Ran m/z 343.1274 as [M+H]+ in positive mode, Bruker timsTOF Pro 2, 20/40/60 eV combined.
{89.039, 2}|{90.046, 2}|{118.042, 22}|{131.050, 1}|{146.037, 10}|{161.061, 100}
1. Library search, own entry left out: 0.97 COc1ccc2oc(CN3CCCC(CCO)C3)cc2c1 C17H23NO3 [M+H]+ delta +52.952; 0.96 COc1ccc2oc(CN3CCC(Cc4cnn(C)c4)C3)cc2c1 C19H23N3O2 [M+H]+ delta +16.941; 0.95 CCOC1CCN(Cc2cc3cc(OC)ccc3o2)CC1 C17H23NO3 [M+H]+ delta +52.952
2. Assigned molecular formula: C16H17F3N2O3
3. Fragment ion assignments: 118.042 C8H6O+
4. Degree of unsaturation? 8
5. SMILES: COc1ccc2oc(CN3CC(C(N)=O)C(C(F)(F)F)C3)cc2c1
